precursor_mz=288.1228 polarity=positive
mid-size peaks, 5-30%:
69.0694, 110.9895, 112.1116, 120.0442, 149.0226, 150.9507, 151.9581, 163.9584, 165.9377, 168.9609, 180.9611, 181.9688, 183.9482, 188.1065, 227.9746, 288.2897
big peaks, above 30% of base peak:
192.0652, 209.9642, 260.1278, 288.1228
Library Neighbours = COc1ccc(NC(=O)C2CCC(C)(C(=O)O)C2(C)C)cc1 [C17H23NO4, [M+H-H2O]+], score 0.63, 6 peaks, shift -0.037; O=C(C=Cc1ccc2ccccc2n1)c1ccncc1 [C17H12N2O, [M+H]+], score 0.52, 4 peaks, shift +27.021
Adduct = [M+H-H2O]+
Neutral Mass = 305.1263
Formula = C16H19NO5
Fragments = 260.1278 C15H18NO3+; 192.0652 C10H10NO3+; 188.1065 C12H14NO+
Rdbe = 8
Groups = carboxylic acid, ester, amide, benzene ring
Smiles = CCOC(=O)c1ccc(NC(=O)C2CCC(C(=O)O)C2)cc1
Instrument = Orbitrap ID-X
Collision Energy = NCE 20%
